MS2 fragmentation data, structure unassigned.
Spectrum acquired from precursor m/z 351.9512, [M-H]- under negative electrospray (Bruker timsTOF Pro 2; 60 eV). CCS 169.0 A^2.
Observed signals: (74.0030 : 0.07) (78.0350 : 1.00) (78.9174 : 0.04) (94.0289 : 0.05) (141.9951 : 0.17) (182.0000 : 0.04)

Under [M-H]-, neutral M equals 351.9512 + 1.0073 = 352.9585 Da.
Allowing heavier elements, C11H8BrN5O2S fits at +0.8 ppm (RDBE 10).
Explained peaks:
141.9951 C5H4NO2S-, loss of C6H3BrN4
78.9174 Br-, loss of C11H7N5O2S; bromide
78.0350 C5H4N-, loss of C6H3BrN4O2S
Fragment-to-structure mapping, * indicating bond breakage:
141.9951 *S(=O)(=O)c1cccnc1
78.0350 *c1cccnc1
The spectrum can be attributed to N-{6-bromo-[1,2,4]triazolo[1,5-a]pyridin-2-yl}pyridine-3-sulfonamide, C11H8BrN5O2S, O=S(=O)(Nc1nc2ccc(Br)cn2n1)c1cccnc1.
